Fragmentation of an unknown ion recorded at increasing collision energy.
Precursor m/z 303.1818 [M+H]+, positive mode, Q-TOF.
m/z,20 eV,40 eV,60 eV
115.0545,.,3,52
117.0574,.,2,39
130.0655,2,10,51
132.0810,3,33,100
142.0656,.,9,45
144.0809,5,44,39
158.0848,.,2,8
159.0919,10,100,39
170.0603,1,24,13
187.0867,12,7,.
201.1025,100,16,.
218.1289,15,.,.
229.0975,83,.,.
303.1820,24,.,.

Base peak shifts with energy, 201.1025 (C12H13N2O+) first, then 132.0810 (C9H10N+) at the top of the ramp.
Label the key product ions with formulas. 229.0975 C13H13N2O2+; 218.1289 C12H16N3O+; 201.1025 C12H13N2O+; 187.0867 C11H11N2O+; 170.0603 C11H8NO+; 159.0919 C10H11N2+; 144.0809 C10H10N+; 142.0656 C10H8N+. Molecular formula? C16H22N4O2. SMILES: CNCCC(=O)NC(Cc1c[nH]c2ccccc12)C(=O)NC.
